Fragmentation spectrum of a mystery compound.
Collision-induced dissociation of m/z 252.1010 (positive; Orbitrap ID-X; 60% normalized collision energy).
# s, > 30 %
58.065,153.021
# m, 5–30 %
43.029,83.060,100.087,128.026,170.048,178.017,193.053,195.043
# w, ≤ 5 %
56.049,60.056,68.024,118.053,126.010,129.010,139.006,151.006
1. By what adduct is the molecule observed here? [M+H]+
2. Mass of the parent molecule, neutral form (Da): 251.0938
3. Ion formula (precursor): C11H15ClN5+
4. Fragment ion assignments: 195.043 C8H8ClN4+, 193.053 C10H10ClN2+, 178.017 C8H5ClN3+, 153.021 C7H6ClN2+, 58.065 C3H8N+
5. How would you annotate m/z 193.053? C10H10ClN2+
6. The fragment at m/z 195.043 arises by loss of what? C3H7N
7. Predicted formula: C11H14ClN5
8. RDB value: 7
9. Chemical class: Organoheterocyclic compounds > Triazines > Aminotriazines
10. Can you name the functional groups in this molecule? aniline nitrogen, guanidine, benzene ring, aryl chloride
11. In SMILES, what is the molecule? c1(Cl)ccc(N2C(N)=NC(N)=NC2(C)C)cc1
12. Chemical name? Cycloguanil
